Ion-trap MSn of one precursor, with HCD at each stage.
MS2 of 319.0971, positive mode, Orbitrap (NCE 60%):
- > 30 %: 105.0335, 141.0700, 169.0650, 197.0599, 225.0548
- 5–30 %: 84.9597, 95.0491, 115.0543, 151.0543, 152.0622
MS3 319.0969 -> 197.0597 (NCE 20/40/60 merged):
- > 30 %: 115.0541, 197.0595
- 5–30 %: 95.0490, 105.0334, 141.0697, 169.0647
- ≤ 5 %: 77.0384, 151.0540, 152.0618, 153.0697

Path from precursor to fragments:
C20H15O4+ -(C7H6O2)-> C13H9O2+
1. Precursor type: [M+H]+
2. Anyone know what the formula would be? C20H14O4
3. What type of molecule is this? Benzofurans / Benzofuranones
4. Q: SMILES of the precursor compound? O=C1OC(c2ccc(O)cc2)(c2ccc(O)cc2)c2ccccc21
5. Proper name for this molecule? phenolphthalein
